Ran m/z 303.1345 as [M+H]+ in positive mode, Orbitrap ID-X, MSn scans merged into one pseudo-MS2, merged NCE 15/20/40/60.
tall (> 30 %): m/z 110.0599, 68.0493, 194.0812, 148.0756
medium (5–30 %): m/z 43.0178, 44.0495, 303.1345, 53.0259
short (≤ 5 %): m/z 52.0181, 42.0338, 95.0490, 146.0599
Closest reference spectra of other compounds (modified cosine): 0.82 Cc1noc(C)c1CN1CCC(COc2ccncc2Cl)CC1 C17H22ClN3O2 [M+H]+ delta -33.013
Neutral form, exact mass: 302.1267
Formulas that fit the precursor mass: C9H24ClN4O3P (-0.8 ppm), C11H21F3N2O2S (-1.2 ppm), C16H18N2O4 (+1.9 ppm), C14H23O5P (-3.6 ppm); 21 CHNOPSFCl formulas within 5 ppm
Determine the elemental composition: C16H18N2O4
The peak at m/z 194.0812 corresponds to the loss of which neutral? C6H7NO
Identify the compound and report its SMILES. Cc1noc(C)c1CN1CCOc2ccccc2C1C(=O)O
